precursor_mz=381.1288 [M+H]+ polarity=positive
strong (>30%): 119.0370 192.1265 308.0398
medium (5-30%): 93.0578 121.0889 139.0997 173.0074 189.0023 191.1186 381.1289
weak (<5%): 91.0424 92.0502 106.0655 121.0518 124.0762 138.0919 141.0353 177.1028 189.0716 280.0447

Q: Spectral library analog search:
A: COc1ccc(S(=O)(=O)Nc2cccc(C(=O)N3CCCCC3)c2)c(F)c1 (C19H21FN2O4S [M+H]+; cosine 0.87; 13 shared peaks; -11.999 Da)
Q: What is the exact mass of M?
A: 380.1206
Q: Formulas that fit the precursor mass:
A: C11H27ClFN4O3PS (+0.3 ppm), C18H21FN2O4S (+2.4 ppm), C26H20OS (-5.2 ppm), C21H20N2O3S (+5.4 ppm), C11H26FN2O7PS (+8.6 ppm); 144 CHNOPSFCl formulas within 10 ppm
Q: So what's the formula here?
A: C18H21FN2O4S
Q: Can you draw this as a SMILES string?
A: CCN(CC)C(=O)c1cccc(NS(=O)(=O)c2ccc(OC)cc2F)c1
Q: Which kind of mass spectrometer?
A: Bruker timsTOF Pro 2
Q: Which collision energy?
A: 40 eV
Q: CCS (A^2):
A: 187.2
